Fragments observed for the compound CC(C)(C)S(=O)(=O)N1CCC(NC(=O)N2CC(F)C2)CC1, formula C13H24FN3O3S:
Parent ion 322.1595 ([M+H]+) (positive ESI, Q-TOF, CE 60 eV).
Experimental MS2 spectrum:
S (>30%)	127.0872; 112.0222; 84.0815
M (5-30%)	130.0330; 82.0658; 80.0502; 79.0425; 78.0344
